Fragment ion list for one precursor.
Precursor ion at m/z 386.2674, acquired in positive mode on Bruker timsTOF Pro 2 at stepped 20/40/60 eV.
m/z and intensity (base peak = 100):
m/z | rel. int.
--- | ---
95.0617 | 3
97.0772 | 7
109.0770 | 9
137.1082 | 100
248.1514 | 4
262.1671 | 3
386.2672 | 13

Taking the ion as [M+H]+, the neutral mass is 386.2674 - 1.0073 = 385.2601 Da.
Taking C20H31N7O from the 26 candidates at 10 ppm (+2.9 ppm error, RDBE 9).
Interpretation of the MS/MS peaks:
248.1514 C12H18N5O+, loss of C8H14N2
137.1082 C8H13N2+, loss of C12H19N5O
109.0770 C6H9N2+, loss of C14H23N5O
97.0772 C5H9N2+, loss of C15H23N5O
Proposed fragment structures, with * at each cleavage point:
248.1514 *N(C)C(=O)c1nc(C)c(C)c(N2CCC(N)C2)n1
137.1082 *Cc1cn(C)nc1C(C)C
97.0772 *Cc1cn(C)nc1*
The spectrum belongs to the C20H31N7O compound Cc1nc(C(=O)N(C)Cc2cn(C)nc2C(C)C)nc(N2CCC(N)C2)c1C.
